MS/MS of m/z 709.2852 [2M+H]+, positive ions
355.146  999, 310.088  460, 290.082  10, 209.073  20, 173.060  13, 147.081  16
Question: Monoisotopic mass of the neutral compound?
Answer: 354.1380
Question: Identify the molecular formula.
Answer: C20H19FN2O3
Question: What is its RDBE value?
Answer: 12
Question: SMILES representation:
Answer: Cc1c(C(=O)Nc2cc(C(=O)N(C)C)ccc2F)oc2c(C)cccc12
Question: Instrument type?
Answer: Bruker timsTOF Pro 2
Question: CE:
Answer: 20/40/60 eV combined
Question: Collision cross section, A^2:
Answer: 250.6
